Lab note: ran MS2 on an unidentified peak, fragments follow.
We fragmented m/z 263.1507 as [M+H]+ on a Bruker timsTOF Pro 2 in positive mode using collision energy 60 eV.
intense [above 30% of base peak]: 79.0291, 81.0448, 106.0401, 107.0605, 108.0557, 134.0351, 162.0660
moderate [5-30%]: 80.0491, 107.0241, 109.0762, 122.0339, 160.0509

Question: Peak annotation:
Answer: 134.0351 C6H4N3O+, 108.0557 C5H6N3+, 107.0605 C6H7N2+, 106.0401 C5H4N3+, 79.0291 C4H3N2+
Question: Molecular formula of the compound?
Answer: C13H18N4O2
Question: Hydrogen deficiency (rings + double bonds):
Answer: 7
Question: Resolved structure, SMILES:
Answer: O=C(NCC1(CO)CC1)Nc1cnc(C2CC2)nc1
